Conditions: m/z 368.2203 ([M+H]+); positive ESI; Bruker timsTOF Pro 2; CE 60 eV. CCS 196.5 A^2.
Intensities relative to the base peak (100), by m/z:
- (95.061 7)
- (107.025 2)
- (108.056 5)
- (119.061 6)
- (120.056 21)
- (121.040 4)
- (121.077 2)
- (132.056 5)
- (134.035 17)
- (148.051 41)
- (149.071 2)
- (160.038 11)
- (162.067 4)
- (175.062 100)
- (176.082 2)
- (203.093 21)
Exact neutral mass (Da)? 367.2121
Give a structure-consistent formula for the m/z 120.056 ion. C6H6N3+
What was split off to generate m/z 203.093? C9H15N3
Formula: C19H25N7O
How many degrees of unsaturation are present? 11
Which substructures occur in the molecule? amide, piperidine, pyrazole
Q: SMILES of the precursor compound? CCn1cc(C(=O)N2CCC(c3c[nH]nc3C)CC2)c(-c2cnn(C)c2)n1
